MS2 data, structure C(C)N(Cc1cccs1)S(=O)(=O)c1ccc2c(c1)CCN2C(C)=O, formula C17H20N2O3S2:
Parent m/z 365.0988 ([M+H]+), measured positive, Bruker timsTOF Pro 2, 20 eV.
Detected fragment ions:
97.011(138) [C5H5S+] 140.053(889) [C7H10NS+] 142.048(53) 160.076(88) [C10H10NO+] 161.083(48) [C10H11NO+] 176.072(59) 208.043(35) [C10H10NO2S+] 214.070(59) 224.038(999) [C10H10NO3S+] 226.036(65) 226.053(80) [C10H12NO3S+] 230.063(26) 239.085(64) [C11H15N2O2S+] 278.032(66) [C13H12NO2S2+] 281.096(294) [C13H17N2O3S+] 323.088(44) [C15H19N2O2S2+] 365.101(409) [C17H21N2O3S2+]
